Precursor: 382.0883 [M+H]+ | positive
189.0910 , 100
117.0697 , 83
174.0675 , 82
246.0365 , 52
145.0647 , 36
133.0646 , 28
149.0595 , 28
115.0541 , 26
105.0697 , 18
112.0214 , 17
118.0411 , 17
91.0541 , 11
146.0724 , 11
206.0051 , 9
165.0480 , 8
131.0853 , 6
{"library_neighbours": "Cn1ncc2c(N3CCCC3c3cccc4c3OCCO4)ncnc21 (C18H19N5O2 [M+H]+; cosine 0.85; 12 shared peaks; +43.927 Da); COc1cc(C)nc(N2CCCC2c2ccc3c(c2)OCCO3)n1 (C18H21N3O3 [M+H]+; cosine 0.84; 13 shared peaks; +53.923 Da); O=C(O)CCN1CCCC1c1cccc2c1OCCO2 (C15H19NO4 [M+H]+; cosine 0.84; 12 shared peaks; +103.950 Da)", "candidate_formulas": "C11H11F4N7O4 (+0.4 ppm), C21H13F2NO4 (-0.6 ppm), C13H17F2N3O6S (+1.1 ppm), C16H19N3O4S2 (-1.8 ppm), C16H17ClFN5OS (-4.2 ppm); 75 CHNOPSFCl formulas within 5 ppm", "formula": "C16H19N3O4S2", "fragments": "189.0910 C12H13O2+; 174.0675 C11H10O2+; 117.0697 C9H9+", "diagnostic_ions": "91.0541 = benzyl/tropylium", "smiles": "Cc1nc(N2CCCC2c2ccc3c(c2)OCCO3)sc1S(N)(=O)=O", "instrument": "Orbitrap ID-X", "collision_energy": "NCE 60%"}
